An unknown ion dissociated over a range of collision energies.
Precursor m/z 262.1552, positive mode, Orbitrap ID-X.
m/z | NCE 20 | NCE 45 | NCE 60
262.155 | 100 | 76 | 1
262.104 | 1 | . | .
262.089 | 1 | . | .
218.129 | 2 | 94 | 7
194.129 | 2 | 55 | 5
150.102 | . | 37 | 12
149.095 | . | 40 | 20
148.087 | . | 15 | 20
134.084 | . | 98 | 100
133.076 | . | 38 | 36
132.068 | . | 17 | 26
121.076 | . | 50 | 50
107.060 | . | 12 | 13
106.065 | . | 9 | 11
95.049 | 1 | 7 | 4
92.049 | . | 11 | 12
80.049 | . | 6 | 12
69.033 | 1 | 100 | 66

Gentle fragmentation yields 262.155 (C14H20N3O2+) as the main ion, while stronger fragmentation makes 134.084 (C8H10N2+) the main ion.
Adduct	[M+H]+
Fragments	218.129 C12H16N3O+, 194.129 C10H16N3O+, 150.102 C8H12N3+, 149.095 C8H11N3+, 148.087 C8H10N3+, 134.084 C8H10N2+, 133.076 C8H9N2+, 132.068 C8H8N2+
Formula	C14H19N3O2
Smiles	C1(C(=O)NCc2ccnc(N3CCOCC3)c2)CC1
